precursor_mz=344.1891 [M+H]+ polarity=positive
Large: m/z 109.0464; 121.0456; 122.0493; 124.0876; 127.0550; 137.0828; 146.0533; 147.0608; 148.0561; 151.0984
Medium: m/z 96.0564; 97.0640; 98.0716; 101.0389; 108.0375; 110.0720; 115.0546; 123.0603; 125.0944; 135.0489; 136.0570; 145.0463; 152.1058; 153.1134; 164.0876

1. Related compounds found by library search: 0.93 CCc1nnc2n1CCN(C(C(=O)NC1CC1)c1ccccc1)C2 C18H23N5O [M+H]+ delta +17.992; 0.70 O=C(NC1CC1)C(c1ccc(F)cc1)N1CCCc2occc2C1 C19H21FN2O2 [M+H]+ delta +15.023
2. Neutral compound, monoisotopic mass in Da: 343.1808
3. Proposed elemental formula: C18H22FN5O
4. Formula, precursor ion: C18H23FN5O+
5. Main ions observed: 146.0533 C10H7F+; 121.0456 C8H6F+; 109.0464 C7H6F+
6. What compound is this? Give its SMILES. CCc1nnc2n1CCN(C(C(=O)NC1CC1)c1ccc(F)cc1)C2
7. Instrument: Bruker timsTOF Pro 2
8. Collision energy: 60 eV
9. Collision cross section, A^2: 181.1
